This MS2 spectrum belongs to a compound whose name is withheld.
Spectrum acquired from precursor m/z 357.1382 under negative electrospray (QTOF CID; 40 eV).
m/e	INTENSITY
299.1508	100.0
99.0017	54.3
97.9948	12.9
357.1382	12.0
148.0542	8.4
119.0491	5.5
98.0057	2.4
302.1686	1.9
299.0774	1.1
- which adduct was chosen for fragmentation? [M-H]-
- Neutral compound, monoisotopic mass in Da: 358.1463
- Determine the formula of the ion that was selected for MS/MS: C18H21N4O2S-
- Peak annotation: 119.0491 C8H7O-; 99.0017 C3H3N2S-; 97.9948 C3H2N2S-
- m/z 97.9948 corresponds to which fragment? C3H2N2S-
- For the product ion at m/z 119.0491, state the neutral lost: C10H14N4OS
- Molecular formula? C18H22N4O2S
- Ring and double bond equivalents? 10
- functional_groups: amide; tertiary amine; benzene ring; thiazole
- Output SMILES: CC(C(=O)Nc1nccs1)N1CCCN(C(=O)c2ccccc2)CC1
